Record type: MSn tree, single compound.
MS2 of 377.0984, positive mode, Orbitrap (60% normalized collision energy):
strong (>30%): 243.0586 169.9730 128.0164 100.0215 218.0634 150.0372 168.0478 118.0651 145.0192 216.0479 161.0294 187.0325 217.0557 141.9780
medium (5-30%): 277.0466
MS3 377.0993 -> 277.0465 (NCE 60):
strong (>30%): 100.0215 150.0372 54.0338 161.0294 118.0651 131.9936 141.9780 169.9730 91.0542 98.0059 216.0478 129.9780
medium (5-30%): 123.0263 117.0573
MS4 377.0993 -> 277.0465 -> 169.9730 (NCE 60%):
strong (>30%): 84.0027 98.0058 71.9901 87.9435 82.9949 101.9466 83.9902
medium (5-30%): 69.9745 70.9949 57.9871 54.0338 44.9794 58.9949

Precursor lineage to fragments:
C18H21N2O3S2+ -(C5H8O2)-> C13H13N2OS2+ -(C7H9N)-> C6H4NOS2+
Adduct: [M+H]+
Formula: C18H20N2O3S2
Smiles: CCC(Sc1nc2c(c(=O)n1-c1ccc(C)cc1)SCC2)C(=O)OC
